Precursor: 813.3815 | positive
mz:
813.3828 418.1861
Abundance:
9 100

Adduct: [2M+Na]+
Formula: C21H25N5O3
Fragments: 418.1861 C21H25N5NaO3+
Instrument: Bruker timsTOF Pro 2
Collision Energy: 20 eV
Ccs: 271.9
